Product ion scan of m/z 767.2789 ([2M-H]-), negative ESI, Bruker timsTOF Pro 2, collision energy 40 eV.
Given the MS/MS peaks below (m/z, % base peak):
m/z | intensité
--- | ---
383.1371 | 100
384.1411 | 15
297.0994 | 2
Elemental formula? C19H20N4O5
Groups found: carboxylic acid; amide; benzene ring; pyrazole; pyrimidine
Top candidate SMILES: Cc1[nH]c2ccnn2c(=O)c1CC(=O)Nc1ccc(OCCCC(=O)O)cc1
